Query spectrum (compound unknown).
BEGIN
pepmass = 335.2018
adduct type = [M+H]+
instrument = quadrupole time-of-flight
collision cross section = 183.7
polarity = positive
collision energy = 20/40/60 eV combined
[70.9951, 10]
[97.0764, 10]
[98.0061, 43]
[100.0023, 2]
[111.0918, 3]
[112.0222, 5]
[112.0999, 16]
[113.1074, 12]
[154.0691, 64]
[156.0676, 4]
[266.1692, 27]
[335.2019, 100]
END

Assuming [M+H]+, subtracting the adduct gives 335.2018 - 1.0073 = 334.1945 Da for the neutral.
We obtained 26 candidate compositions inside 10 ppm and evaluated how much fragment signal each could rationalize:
C16H26N6S +1.7 ppm, 99%
C13H27FN6OS -1.8 ppm, 99%
C15H30N2O4S +5.7 ppm, 84%
Tied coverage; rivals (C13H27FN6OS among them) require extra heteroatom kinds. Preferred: C16H26N6S, +1.7 ppm, RDBE 7.
Interpretation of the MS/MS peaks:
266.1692 C14H24N3S+, loss of C2H3N3
154.0691 C8H12NS+, loss of C8H15N5
113.1074 C6H13N2+, loss of C10H14N4S
112.0999 C6H12N2+, loss of C10H15N4S
98.0061 C4H4NS+, loss of C12H23N5
97.0764 C5H9N2+, loss of C11H18N4S
Best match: CC(C)(C)c1nc(CN2CCN(CCn3cncn3)CC2)cs1 [C16H26N6S]
